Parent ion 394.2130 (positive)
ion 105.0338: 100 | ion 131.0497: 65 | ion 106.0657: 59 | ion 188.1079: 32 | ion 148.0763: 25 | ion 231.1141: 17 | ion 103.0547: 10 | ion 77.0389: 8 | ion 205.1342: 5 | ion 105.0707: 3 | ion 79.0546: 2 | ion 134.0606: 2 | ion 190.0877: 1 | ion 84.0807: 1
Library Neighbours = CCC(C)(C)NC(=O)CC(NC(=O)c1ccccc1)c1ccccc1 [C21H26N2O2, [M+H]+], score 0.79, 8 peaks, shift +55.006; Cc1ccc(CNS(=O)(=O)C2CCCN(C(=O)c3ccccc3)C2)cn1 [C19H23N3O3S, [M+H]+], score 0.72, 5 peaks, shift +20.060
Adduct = [M+H]+
Formula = C23H27N3O3
Fragments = 231.1141 C13H15N2O2+; 188.1079 C12H14NO+; 148.0763 C9H10NO+; 131.0497 C9H7O+; 106.0657 C7H8N+; 105.0338 C7H5O+; 103.0547 C8H7+; 77.0389 C6H5+
Diagnostic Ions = 105.0338 = benzoyl, 77.0389 = phenyl
Rdbe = 12
Groups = amide, benzene ring, piperidine
Smiles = CC(=O)NC(CC(=O)NC1CCN(C(=O)c2ccccc2)CC1)c1ccccc1
Name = N-(1-benzoylpiperidin-4-yl)-3-acetamido-3-phenylpropanamide
Instrument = Bruker timsTOF Pro 2
Collision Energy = 40 eV
Ccs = 196.2
